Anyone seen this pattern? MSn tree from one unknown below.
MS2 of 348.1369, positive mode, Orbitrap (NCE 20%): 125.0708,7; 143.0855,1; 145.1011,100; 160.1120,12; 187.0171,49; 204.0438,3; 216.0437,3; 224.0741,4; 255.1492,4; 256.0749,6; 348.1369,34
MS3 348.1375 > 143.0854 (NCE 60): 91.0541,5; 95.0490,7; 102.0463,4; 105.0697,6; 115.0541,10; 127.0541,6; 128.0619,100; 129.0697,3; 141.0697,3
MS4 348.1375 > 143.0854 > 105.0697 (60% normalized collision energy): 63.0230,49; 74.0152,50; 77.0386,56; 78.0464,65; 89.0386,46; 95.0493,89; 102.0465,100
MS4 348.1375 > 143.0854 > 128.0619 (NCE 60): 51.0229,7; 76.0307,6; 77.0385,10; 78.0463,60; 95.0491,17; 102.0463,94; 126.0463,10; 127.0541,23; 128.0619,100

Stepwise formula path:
C17H22N3O3S+ -(C6H11N3O3S)-> C11H11+ -(C3H2)-> C8H9+
C17H22N3O3S+ -(C6H11N3O3S)-> C11H11+ -(CH3)-> C10H8+
1. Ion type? [M+H]+
2. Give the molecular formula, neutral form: C17H21N3O3S
3. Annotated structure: Cc1cccc(C2CCCN2S(=O)(=O)c2cnn3c2OCCC3)c1
